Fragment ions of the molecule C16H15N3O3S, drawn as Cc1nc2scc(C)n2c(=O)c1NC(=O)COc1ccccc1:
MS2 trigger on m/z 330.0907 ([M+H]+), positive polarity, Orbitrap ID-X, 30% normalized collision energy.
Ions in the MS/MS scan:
strong (>30%): 194.038 [C8H8N3OS+] 312.080 [C16H14N3O2S+] 236.049 [C10H10N3O2S+] 208.054 [C9H10N3OS+] 206.038 [C9H8N3OS+] 107.049 [C7H7O+] 218.038 [C10H8N3OS+] 166.043 [C7H8N3S+]
medium (5-30%): 151.032 [C7H7N2S+] 330.090 [C16H16N3O3S+] 219.046 139.032 [C6H7N2S+]
